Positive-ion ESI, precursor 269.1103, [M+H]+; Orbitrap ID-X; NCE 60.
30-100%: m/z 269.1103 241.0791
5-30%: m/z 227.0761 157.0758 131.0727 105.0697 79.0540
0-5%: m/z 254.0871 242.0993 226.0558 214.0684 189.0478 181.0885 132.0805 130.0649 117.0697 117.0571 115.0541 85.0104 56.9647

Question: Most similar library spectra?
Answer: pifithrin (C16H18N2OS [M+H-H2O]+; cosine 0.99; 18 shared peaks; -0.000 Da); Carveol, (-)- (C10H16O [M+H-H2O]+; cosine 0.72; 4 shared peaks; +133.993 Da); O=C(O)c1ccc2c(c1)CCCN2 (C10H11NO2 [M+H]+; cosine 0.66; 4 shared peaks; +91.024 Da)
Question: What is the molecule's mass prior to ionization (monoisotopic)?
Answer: 268.1034
Question: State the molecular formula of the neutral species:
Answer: C16H16N2S
Question: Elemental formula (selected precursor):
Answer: C16H17N2S+
Question: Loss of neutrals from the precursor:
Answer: C2H4 (ethylene) to 241.0791
Question: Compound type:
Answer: Imidazoles
Question: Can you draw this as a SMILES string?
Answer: Cc1ccc(-c2cn3c4c(sc3n2)CCCC4)cc1
Question: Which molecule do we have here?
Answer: Pifithrin-Beta
